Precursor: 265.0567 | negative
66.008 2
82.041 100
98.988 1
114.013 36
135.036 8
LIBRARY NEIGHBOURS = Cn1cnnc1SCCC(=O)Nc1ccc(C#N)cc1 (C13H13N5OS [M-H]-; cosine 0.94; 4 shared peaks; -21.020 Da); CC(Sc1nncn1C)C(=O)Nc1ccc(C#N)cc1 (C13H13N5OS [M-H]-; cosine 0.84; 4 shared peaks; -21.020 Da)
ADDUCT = [M-H]-
NEUTRAL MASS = 266.0638
FORMULA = C11H11FN4OS
SMILES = Cn1cnnc1SCC(=O)Nc1ccc(F)cc1
INSTRUMENT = Bruker timsTOF Pro 2
COLLISION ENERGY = 60 eV
CCS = 156.5
